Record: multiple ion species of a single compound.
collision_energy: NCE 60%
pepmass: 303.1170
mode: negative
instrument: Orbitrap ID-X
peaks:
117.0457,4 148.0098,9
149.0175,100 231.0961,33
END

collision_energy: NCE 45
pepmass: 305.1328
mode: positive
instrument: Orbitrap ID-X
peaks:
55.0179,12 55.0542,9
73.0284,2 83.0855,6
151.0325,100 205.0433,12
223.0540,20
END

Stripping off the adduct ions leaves 304.1243 from 303.1170 as [M-H]-; 304.1255 from 305.1328 as [M+H]+.
formula: C16H20N2O2S
fragments: from the [M-H]- precursor, 231.0961 C13H15N2S-; 149.0175 C7H5N2S-; 148.0098 C7H4N2S-; 117.0457 C7H5N2-
smiles: O=C(O)CCSc1nc2ccccc2n1C1CCCCC1
